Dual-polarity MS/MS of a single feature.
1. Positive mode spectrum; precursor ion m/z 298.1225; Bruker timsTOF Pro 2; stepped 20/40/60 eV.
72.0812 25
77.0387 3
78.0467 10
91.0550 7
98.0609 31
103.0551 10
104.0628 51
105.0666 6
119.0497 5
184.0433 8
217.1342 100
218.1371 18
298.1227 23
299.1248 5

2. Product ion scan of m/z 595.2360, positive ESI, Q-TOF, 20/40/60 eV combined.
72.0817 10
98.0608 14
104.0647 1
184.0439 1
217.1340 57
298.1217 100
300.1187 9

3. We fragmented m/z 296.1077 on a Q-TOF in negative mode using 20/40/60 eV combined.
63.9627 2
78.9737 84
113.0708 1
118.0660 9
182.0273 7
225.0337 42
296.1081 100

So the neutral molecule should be 297.1152 from 298.1225 as [M+H]+, 297.1144 from 595.2360 as [2M+H]+, 297.1150 from 296.1077 as [M-H]-.
Formula: C13H19N3O3S
Fragments: from the [M+H]+ precursor, 217.1342 C13H17N2O+; 104.0628 C8H8+; 103.0551 C8H7+; 98.0609 C5H8NO+; 72.0812 C4H10N+
Smiles: C(c1ccc(CNC(=O)N2CCCC2)cc1)S(N)(=O)=O
Name: N-{[4-(sulfamoylmethyl)phenyl]methyl}pyrrolidine-1-carboxamide
